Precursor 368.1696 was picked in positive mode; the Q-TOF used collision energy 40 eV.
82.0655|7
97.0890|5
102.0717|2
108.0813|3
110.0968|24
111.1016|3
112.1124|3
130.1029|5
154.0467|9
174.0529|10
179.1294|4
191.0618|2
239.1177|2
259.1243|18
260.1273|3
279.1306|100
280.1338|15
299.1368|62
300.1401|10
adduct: [M+H]+
formula: C17H20F3N5O
rdbe: 9
name: 2-{4-[(1H-1,2,3-triazol-1-yl)methyl]piperidin-1-yl}-N-[2-(trifluoromethyl)phenyl]acetamide
smiles: O=C(CN1CCC(Cn2ccnn2)CC1)Nc1ccccc1C(F)(F)F
